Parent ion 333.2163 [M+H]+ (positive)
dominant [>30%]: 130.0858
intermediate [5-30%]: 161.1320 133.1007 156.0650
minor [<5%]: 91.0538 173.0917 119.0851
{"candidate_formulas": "C13H29N6O2P (+0.2 ppm), C19H31ClF2 (+2.4 ppm), C19H28N2O3 (-2.9 ppm), C17H27F3N2O (+4.4 ppm), C12H28N8OS (-5.0 ppm); 10 CHNOPSFCl formulas within 5 ppm", "formula": "C19H28N2O3", "diagnostic_ions": "91.0538 = benzyl/tropylium", "smiles": "CCC(NC(=O)N1CC2COCC(C1)O2)c1ccc(C(C)C)cc1", "instrument": "Orbitrap ID-X", "collision_energy": "30% (normalized)"}
